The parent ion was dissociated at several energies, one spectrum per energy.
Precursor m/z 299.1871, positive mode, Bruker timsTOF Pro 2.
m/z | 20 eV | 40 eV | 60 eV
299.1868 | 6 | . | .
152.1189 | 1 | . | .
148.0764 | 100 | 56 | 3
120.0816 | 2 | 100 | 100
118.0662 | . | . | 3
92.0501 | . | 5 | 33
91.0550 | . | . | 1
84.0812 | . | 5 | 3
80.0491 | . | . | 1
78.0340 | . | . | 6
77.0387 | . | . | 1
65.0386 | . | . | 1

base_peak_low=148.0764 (C9H10NO+); base_peak_high=120.0816 (C8H10N+)
Q: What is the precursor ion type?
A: [M+H]+
Q: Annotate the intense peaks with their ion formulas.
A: 148.0764 C9H10NO+; 120.0816 C8H10N+; 92.0501 C6H6N+
Q: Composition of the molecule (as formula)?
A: C17H22N4O
Q: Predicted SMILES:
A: O=C(CCCc1ccccn1)N1CCCC(n2cccn2)C1
